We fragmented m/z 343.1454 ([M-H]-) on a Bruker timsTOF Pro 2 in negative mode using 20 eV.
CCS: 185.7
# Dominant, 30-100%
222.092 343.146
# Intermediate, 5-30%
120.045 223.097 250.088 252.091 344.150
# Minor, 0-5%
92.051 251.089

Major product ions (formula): 250.088 C16H12NO2-; 222.092 C15H12NO-; 120.045 C7H6NO-
Composition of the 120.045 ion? C7H6NO-
Proposed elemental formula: C22H20N2O2
Number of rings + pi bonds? 14
Groups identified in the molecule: amide, benzene ring
Name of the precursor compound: N,3-diphenyl-2-(phenylformamido)propanamide
Annotated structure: O=C(NC(Cc1ccccc1)C(=O)Nc1ccccc1)c1ccccc1
